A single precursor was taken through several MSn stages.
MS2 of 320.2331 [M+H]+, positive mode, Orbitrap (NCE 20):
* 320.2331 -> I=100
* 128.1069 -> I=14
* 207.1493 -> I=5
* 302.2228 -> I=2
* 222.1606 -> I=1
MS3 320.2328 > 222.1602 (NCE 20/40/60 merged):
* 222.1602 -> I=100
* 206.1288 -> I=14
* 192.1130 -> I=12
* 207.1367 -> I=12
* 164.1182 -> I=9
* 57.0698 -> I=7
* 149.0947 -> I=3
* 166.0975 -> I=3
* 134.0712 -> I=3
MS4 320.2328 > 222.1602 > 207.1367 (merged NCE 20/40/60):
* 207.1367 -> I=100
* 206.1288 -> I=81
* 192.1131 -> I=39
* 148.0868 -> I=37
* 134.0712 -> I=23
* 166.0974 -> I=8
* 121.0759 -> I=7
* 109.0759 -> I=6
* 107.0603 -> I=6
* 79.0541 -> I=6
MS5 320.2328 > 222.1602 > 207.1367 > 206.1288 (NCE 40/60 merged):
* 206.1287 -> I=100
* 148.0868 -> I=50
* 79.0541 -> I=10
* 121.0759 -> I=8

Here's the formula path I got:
C18H30N3O2+ -(C6H10O)-> C12H20N3O+ -(CH3)-> C11H17N3O+ -(H)-> C11H16N3O+
{"formula": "C18H29N3O2", "smiles": "CC(C)(C)c1ccc(=O)n(CC2CN(C3CCCCC3O)C2)n1"}
